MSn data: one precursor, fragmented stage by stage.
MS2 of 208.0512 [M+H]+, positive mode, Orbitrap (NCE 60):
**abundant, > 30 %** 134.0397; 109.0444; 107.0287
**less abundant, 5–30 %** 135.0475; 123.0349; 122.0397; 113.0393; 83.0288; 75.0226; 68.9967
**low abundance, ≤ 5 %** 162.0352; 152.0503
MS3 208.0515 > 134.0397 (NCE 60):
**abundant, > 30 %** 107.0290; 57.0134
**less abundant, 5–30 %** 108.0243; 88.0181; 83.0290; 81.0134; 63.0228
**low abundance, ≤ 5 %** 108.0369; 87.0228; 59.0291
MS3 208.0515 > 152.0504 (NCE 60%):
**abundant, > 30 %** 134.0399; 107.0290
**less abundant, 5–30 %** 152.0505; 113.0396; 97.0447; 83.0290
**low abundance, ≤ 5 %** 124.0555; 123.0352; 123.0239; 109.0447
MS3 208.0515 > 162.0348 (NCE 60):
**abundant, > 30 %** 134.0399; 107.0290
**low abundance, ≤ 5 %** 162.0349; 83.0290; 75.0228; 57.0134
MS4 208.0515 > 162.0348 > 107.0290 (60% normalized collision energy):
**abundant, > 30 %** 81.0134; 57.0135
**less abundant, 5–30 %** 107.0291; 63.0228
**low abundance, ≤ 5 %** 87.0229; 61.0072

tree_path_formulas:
C9H7FN3O2+ -(CN2O)-> C8H7FNO+
C9H7FN3O2+ -(H2N2O)-> C9H5FNO+ -(C2HNO)-> C7H4F+
formula	C9H6FN3O2
smiles	c1cc(-n2cc(C(=O)O)nn2)ccc1F
